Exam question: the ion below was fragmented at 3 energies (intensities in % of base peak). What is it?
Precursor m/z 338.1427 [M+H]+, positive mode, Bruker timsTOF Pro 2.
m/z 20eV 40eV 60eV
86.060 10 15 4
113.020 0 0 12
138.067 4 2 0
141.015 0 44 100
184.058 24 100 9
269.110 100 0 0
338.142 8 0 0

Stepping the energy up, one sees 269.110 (C13H15F2N2O2+) lose its lead to 141.015 (C7H3F2O+).
Question: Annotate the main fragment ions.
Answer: 269.110 C13H15F2N2O2+; 184.058 C9H8F2NO+; 141.015 C7H3F2O+; 113.020 C6H3F2+; 86.060 C4H8NO+
Question: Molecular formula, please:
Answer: C15H17F2N5O2
Question: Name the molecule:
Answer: N-{2-[(2,4-difluorophenyl)formamido]ethyl}-4-(1H-1,2,4-triazol-1-yl)butanamide
Question: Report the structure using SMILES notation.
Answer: O=C(CCCn1cncn1)NCCNC(=O)c1ccc(F)cc1F
